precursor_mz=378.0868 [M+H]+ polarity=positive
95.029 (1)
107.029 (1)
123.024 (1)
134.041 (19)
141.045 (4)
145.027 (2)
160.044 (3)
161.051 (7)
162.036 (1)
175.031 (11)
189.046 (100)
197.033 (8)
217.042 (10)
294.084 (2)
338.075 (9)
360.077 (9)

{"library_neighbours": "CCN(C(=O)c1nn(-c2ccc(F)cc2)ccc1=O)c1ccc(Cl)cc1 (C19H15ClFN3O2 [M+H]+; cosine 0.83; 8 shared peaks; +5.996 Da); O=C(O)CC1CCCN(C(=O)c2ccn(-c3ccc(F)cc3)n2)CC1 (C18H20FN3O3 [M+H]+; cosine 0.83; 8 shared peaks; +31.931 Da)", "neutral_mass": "377.0787", "formula": "C18H11F4N3O2", "fragments": "360.077 C18H10F4N3O+, 338.075 C18H10F2N3O2+, 217.042 C11H6FN2O2+", "neutral_losses": "H2O (water) to 360.077", "smiles": "O=C(Nc1ccccc1C(F)(F)F)c1nn(-c2ccc(F)cc2)ccc1=O", "instrument": "Bruker timsTOF Pro 2", "collision_energy": "40 eV", "ccs": "177.9"}
